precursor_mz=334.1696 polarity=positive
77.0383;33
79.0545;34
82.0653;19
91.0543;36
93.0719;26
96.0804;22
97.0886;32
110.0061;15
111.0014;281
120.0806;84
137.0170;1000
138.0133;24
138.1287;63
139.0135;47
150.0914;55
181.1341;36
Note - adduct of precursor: [M+H]+. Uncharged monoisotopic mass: 333.1623. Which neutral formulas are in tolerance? C16H23N5OS (0.0 ppm), C11H23F4N5S (+3.9 ppm), C17H24N3O2P (+5.1 ppm), C16H20FN5O2 (+6.7 ppm); 32 CHNOPSFCl formulas within 10 ppm. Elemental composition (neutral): C16H23N5OS. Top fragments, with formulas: 181.1341 C10H17N2O+, 150.0914 C9H12NO+, 138.1287 C9H16N+, 137.0170 C6H5N2S+, 120.0806 C8H10N+, 91.0543 C7H7+, 79.0545 C6H7+, 77.0383 C6H5+. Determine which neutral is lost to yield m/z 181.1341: C6H7N3S. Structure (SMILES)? CN1C2CCCC1CC(NC(=O)NCc1cn3ccsc3n1)C2. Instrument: Bruker timsTOF Pro 2. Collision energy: 60 eV. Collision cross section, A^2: 187.7.
